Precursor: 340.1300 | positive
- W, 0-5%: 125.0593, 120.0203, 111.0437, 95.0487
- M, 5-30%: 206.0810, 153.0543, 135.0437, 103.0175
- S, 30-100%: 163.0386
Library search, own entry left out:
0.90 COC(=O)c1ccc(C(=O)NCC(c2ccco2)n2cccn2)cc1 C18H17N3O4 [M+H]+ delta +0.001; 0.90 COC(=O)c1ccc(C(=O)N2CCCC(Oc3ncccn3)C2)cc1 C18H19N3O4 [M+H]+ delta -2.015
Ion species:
[M+H]+
Possible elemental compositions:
C11H17N9O2S (+0.4 ppm), C18H17N3O4 (+2.4 ppm), C16H19F2N3OS (+3.0 ppm); 30 CHNOPSFCl formulas within 5 ppm
Write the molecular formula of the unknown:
C18H17N3O4
SMILES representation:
COC(=O)c1ccc(C(=O)NCCn2cc(-c3ccco3)cn2)cc1
MS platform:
Orbitrap ID-X
Which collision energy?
60% (normalized)
